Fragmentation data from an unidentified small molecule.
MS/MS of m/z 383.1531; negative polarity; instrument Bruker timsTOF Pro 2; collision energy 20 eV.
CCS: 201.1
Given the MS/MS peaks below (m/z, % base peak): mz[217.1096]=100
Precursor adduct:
[M-H]-
Determine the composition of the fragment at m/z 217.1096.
C11H13N4O-
From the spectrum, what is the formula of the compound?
C20H21FN4O3
Which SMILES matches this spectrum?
Cc1nc2c(cnn2C(C)C)cc1C(=O)NCC(C(=O)O)c1ccc(F)cc1
